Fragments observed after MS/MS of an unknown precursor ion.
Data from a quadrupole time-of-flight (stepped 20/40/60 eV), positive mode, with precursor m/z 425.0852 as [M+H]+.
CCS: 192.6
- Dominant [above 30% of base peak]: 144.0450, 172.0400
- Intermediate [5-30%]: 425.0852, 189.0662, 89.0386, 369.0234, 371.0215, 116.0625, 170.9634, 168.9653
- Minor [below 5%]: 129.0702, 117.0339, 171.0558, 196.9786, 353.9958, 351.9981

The [M+H]+ assignment implies a neutral mass of 425.0852 - 1.0073 = 424.0779 Da.
The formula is C22H21BrN2O2 (-1.7 ppm, RDBE 13).
Sub-formulas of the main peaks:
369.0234 C18H14BrN2O2+, loss of C4H8
189.0662 C10H9N2O2+, loss of C12H13Br
172.0400 C10H6NO2+, loss of C12H16BrN
171.0558 C10H7N2O+, loss of C12H15BrO
168.9653 C7H6Br+, loss of C15H16N2O2
144.0450 C9H6NO+, loss of C13H16BrNO
89.0386 C7H5+, loss of C15H17BrN2O2
Substructures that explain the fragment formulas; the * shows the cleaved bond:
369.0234 *C(Cc1cccc(Br)c1)NC(=O)c1cc2ccccc2c(=O)[nH]1
189.0662 *NC(=O)c1cc2ccccc2c(=O)[nH]1
172.0400 *C(=O)c1cc2ccccc2c(=O)[nH]1
168.9653 *Cc1cccc(Br)c1
It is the C22H21BrN2O2 compound drawn as O=C(NC(Cc1cccc(Br)c1)CC1CC1)c1cc2ccccc2c(=O)[nH]1.
